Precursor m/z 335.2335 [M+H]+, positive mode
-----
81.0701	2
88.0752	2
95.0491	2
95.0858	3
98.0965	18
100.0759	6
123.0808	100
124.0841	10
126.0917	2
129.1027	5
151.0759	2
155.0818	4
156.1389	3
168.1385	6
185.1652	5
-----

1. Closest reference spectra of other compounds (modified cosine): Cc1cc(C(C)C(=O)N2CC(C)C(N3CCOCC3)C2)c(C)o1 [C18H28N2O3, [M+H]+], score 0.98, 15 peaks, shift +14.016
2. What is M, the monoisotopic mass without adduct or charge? 334.2256
3. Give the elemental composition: C19H30N2O3
4. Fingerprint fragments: 100.0759 = methylene-morpholinium
5. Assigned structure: CCC1CN(C(=O)C(C)c2cc(C)oc2C)CC1N1CCOCC1
6. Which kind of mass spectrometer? Bruker timsTOF Pro 2
7. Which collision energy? 40 eV
8. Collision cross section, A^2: 174.6
